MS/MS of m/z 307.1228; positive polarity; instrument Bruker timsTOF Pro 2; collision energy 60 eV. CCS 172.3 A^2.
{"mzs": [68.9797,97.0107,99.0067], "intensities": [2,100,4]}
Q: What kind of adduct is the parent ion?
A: [M+H]+
Q: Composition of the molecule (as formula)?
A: C14H18N4O2S
Q: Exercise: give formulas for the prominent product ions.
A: 97.0107 C5H5S+
Q: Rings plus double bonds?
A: 8
Q: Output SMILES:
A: N1(Cc2cccs2)CCC(n2cc(C(=O)OC)nn2)CC1
Q: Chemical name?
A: methyl 1-{1-[(thiophen-2-yl)methyl]piperidin-4-yl}-1H-1,2,3-triazole-4-carboxylate
